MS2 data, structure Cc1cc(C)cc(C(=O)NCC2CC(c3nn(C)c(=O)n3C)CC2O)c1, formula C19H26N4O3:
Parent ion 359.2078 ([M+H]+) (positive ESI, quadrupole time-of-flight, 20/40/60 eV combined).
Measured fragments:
Product m/z:
77.0386 79.0542 103.0546 105.0704 133.0653 192.1137 341.1978 359.2088
Int.:
8 9 7 48 100 12 25 8
Collision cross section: 192.9
